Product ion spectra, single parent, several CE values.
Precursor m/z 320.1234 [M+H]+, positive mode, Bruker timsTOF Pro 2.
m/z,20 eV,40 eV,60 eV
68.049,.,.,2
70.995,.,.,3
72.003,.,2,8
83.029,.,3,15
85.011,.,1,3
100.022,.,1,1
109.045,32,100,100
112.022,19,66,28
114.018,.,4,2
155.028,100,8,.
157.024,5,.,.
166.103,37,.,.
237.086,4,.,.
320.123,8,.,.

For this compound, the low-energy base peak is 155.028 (C6H7N2OS+) and the high-energy base peak is 109.045 (C7H6F+).
Fragment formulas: 166.103 C10H13FN+; 155.028 C6H7N2OS+; 112.022 C5H6NS+; 109.045 C7H6F+
From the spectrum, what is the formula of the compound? C16H18FN3OS
Molecular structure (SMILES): Cc1csc(CNC(=O)N(Cc2ccc(F)cc2)C2CC2)n1
